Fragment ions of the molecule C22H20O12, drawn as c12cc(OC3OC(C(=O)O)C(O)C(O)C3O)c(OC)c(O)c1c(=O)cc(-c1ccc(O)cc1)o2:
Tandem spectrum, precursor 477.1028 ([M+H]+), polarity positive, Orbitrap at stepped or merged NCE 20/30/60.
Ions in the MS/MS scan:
168.0055:6 186.0161:3 286.0473:84[C15H10O6+] 301.0708:100[C16H13O6+] 477.1027:3[C22H21O12+]
